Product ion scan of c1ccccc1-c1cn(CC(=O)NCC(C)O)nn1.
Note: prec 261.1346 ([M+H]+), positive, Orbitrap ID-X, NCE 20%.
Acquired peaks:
58.0649:100 60.0441:32 70.0648:5 86.0596:5 88.0753:8 91.0538:6 99.0674:4 116.0702:8 117.0780:8 130.0647:17 132.0804:27 146.0708:4 148.0752:6 158.0960:7 170.0961:3 175.0864:3 187.1226:10 188.1066:10 215.1176:8 261.1343:51
